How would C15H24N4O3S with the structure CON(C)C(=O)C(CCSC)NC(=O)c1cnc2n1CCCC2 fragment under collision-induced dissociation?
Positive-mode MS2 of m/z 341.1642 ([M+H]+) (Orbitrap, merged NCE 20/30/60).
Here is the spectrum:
82.065 -> I=52
122.084 -> I=302
123.092 -> I=43
149.071 -> I=95
167.082 -> I=39
177.126 -> I=54
192.113 -> I=133
204.113 -> I=771
205.085 -> I=50
252.117 -> I=999
280.112 -> I=127
341.165 -> I=373
